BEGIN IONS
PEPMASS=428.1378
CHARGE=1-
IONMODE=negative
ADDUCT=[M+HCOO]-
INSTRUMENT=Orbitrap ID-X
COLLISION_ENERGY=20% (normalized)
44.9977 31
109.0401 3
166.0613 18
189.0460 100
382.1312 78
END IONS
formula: C19H18FN5O3
fragments: 382.1312 C19H17FN5O3-
smiles: Cc1cc(=O)n(CC(=O)NCCn2nc(-c3ccc(F)cc3)ccc2=O)cn1
